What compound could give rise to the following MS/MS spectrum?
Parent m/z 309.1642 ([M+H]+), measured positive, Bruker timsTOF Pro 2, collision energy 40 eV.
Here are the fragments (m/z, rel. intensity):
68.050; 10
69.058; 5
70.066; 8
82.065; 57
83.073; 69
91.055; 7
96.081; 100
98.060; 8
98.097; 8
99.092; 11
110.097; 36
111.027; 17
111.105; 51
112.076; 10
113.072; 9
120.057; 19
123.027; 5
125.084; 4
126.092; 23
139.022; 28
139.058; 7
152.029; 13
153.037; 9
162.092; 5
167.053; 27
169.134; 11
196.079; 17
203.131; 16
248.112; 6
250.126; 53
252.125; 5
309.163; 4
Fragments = 250.126 C14H20NOS+, 111.105 C7H13N+, 96.081 C6H10N+, 83.073 C5H9N+, 82.065 C5H8N+
Formula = C16H24N2O2S
Groups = amide, tertiary amine, thioether, benzene ring, piperidine
Smiles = CSc1ccc(OCCN2CCC(NC(C)=O)CC2)cc1
